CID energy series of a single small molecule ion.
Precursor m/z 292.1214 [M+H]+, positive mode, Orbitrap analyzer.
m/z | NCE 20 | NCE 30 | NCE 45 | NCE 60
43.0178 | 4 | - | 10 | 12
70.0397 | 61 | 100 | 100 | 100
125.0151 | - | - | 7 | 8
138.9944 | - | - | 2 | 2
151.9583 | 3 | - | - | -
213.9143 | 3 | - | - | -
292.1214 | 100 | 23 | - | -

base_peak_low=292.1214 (C15H19ClN3O+); base_peak_high=70.0397 (C2H4N3+)
- Propose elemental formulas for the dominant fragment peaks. 70.0397 C2H4N3+
- Give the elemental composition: C15H18ClN3O
- What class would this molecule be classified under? Cinnamyl alcohols
- Putative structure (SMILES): CC(C)(C)C(O)C(=Cc1ccc(Cl)cc1)n1cncn1
- Name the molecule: Uniconazole
